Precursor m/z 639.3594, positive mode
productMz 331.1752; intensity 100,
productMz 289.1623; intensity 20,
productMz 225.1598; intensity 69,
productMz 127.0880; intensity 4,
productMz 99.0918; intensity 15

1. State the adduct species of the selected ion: [2M+Na]+
2. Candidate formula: C15H24N4O3
3. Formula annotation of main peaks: 331.1752 C15H24N4NaO3+, 225.1598 C12H21N2O2+, 127.0880 C6H11N2O+, 99.0918 C5H11N2+
4. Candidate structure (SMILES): Cc1nc(CN2CCN(C(=O)C3CCCOC3C)CC2)no1
5. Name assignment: 1-[(5-methyl-1,2,4-oxadiazol-3-yl)methyl]-4-(2-methyloxane-3-carbonyl)piperazine
6. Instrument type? Bruker timsTOF Pro 2
7. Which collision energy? 40 eV
8. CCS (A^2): 259.5
